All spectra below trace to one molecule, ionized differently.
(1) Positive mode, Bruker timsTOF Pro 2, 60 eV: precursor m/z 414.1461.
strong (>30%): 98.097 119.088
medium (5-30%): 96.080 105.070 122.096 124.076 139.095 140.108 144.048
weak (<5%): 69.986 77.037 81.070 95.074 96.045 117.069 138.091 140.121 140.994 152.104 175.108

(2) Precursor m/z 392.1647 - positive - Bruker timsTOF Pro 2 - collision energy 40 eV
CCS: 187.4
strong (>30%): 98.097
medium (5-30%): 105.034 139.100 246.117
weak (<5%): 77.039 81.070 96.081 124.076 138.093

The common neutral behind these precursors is 391.1569 from 414.1461 as [M+Na]+; 391.1574 from 392.1647 as [M+H]+.
Question: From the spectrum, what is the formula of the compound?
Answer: C19H25N3O4S
Question: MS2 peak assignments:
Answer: from the [M+Na]+ precursor, 144.048 C6H10NOS+; 140.108 C8H14NO+; 124.076 C7H10NO+; 98.097 C6H12N+; 96.080 C6H10N+
Question: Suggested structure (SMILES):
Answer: CCCS(=O)(=O)CC(=O)N1CCCCCC1c1noc(-c2ccccc2)n1
